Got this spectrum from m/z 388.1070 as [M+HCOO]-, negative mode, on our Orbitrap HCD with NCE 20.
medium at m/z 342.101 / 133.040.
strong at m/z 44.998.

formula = C18H18ClN3O2
fragments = 342.101 C18H17ClN3O2-; 133.040 C7H5N2O-
smiles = O=C(CCc1cccc(Cl)c1)NCCn1cc(-c2ccoc2)cn1
